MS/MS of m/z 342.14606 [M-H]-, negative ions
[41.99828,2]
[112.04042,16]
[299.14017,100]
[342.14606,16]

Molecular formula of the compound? C18H21N3O4. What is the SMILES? O=C(NCc1cn(CCO)c(=O)[nH]c1=O)c1ccc2c(c1)CCCC2. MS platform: Orbitrap ID-X. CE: 20% (normalized).
